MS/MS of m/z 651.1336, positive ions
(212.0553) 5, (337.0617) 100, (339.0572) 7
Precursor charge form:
[2M+Na]+
Monoisotopic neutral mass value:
314.0725
What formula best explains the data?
C16H14N2O3S
What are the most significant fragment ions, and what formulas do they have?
337.0617 C16H14N2NaO3S+
Number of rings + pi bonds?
11
Instrument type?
Bruker timsTOF Pro 2
CE:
40 eV
CCS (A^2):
245.2
